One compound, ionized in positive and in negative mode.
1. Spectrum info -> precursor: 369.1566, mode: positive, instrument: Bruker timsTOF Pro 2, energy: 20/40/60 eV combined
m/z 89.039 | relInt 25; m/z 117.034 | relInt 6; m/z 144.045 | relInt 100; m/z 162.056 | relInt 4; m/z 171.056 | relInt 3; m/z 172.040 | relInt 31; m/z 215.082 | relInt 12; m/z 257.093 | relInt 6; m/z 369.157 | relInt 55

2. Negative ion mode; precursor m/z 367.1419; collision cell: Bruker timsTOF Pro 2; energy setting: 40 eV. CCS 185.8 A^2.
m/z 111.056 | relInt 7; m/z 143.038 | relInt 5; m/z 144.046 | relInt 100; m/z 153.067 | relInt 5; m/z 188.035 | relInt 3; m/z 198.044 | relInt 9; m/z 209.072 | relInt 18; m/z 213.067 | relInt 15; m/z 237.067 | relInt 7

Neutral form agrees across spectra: 368.1493 from 369.1566 as [M+H]+; 368.1492 from 367.1419 as [M-H]-.
{"formula": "C19H20N4O4", "fragments": "from the [M+H]+ precursor, 257.093 C14H13N2O3+, 215.082 C12H11N2O2+, 172.040 C10H6NO2+, 162.056 C9H8NO2+, 144.045 C9H6NO+", "smiles": "CC(C)c1nnc(C2CN(C(=O)c3cc4ccccc4c(=O)[nH]3)CCO2)o1"}
